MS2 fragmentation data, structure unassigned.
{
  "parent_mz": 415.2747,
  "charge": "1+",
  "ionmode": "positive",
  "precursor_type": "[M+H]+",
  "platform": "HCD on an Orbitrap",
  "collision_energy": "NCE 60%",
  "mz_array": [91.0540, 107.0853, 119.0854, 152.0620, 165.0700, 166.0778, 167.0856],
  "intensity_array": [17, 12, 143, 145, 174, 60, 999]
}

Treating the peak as [M+H]+ leaves a neutral of 415.2747 - 1.0073 = 414.2674 Da.
Formula: C28H34N2O, +0.7 ppm, RDBE 13 (one of 28 candidates at 5 ppm).
What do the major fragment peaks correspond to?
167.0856 C13H11+, loss of C15H24N2O
166.0778 C13H10+, loss of C15H25N2O
165.0700 C13H9+, loss of C15H26N2O
119.0854 C9H11+, loss of C19H24N2O
All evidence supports C28H34N2O with the connectivity c1ccc(CCCN2CCN(CCOC(c3ccccc3)c3ccccc3)CC2)cc1.
Identify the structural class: Benzenoids > Benzene and substituted derivatives > Diphenylmethanes
